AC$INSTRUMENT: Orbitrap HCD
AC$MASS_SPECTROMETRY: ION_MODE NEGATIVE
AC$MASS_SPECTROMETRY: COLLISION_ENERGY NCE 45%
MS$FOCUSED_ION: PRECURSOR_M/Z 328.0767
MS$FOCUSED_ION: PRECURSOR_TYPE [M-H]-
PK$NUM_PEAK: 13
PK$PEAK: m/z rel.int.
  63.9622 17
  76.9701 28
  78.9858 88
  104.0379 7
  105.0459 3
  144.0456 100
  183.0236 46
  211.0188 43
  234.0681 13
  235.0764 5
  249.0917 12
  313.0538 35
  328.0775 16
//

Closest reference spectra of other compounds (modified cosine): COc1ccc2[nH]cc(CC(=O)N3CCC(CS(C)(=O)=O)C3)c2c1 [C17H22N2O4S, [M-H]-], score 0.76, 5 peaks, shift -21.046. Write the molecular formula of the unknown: C16H15N3O3S. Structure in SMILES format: Cc1nn(-c2ccc(NS(C)(=O)=O)cc2)c(=O)c2ccccc12.
